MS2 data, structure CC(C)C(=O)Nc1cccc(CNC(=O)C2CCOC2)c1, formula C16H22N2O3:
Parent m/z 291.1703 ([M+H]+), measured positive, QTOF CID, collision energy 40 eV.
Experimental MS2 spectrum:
176.108/1.00;148.113/0.28;133.102/0.33;133.089/0.05;131.086/0.21;107.050/0.05;
106.066/0.98;105.070/0.28;93.070/0.05;91.055/0.20;79.055/0.08;77.039/0.06
